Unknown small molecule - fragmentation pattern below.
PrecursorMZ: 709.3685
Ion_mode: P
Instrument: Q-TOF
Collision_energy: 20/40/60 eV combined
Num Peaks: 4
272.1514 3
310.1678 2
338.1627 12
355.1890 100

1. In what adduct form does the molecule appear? [2M+H]+
2. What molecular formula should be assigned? C18H22N6O2
3. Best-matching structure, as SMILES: Cn1c(-c2cn(C)c3ccccc23)nnc1N1CCOC(CC(N)=O)C1
